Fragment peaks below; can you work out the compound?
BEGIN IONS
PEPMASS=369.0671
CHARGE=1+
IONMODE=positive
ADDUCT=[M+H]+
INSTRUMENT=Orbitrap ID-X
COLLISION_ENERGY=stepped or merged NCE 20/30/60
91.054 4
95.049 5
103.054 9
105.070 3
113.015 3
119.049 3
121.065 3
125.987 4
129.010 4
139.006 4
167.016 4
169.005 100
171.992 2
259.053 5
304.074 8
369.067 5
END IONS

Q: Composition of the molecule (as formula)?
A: C16H17ClN2O4S
Q: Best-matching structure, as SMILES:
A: COc1ccc(Cl)cc1C(=O)NCCc1ccc(S(N)(=O)=O)cc1
